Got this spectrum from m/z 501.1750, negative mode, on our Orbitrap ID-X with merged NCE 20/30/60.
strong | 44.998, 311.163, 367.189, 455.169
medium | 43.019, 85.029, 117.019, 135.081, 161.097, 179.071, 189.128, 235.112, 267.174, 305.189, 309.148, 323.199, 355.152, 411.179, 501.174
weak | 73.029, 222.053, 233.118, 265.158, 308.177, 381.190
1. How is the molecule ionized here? [M+HCOO]-
2. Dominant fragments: 455.169 C25H27O8-, 367.189 C23H27O4-, 44.998 CHO2-
3. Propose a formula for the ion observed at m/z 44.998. CHO2-
4. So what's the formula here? C25H28O8
5. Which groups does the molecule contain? lactone; alcohol
6. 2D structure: C12(C)OC(=O)C34OC5(C(=C)C6(C=CC(=O)OC6(C)C)CCC5(C)C3(C1=C)C(=O)OC4C)C2O
7. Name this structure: Dehydroaustinol
8. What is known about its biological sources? Penicillium simplicissimum, Aspergillus nidulans, Aspergillus ustus
